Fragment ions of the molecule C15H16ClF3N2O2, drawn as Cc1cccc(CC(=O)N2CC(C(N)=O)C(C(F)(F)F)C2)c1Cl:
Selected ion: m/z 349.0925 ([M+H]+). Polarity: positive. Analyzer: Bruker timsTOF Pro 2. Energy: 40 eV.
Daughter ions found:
103.0552:43 138.0531:163 139.0315:1000 154.0485:92 166.0481:541
183.0749:198
CCS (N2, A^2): 171.1
